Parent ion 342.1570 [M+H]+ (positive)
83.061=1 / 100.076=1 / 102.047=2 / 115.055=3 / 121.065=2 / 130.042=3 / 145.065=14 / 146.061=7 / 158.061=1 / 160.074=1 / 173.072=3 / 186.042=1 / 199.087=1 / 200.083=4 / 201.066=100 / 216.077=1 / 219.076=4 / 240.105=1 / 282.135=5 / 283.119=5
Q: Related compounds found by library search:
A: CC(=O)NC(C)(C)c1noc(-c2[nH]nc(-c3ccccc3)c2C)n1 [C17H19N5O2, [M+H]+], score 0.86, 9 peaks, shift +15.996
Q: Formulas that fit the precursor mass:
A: C15H24N3O4P (-2.1 ppm), C17H19N5O3 (+2.7 ppm), C14H21ClFN7 (-9.9 ppm); 44 CHNOPSFCl formulas within 10 ppm
Q: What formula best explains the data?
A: C17H19N5O3
Q: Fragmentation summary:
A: 283.119 C15H15N4O2+; 282.135 C15H16N5O+
Q: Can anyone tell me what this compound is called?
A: N-(2-{5-[3-(3-methoxyphenyl)-1H-pyrazol-5-yl]-1,2,4-oxadiazol-3-yl}propan-2-yl)acetamide
Q: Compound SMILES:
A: COc1cccc(-c2cc(-c3nc(C(C)(C)NC(C)=O)no3)[nH]n2)c1
Q: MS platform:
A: Bruker timsTOF Pro 2
Q: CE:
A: 40 eV
Q: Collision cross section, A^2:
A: 188.6
